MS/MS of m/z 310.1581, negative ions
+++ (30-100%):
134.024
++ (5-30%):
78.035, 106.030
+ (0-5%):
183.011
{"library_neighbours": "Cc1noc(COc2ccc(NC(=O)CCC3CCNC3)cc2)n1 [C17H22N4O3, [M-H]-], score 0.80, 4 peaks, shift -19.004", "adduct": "[M-H]-", "formula": "C18H21N3O2", "fragments": "134.024 C7H4NO2-, 106.030 C6H4NO-, 78.035 C5H4N-", "rdbe": "10", "smiles": "C(C)(CC)Oc1ccc(NC(=O)c2ccnc(C3CC3)n2)cc1", "name": "N-[4-(butan-2-yloxy)phenyl]-2-cyclopropylpyrimidine-4-carboxamide", "instrument": "Bruker timsTOF Pro 2", "collision_energy": "60 eV", "ccs": "189.2"}
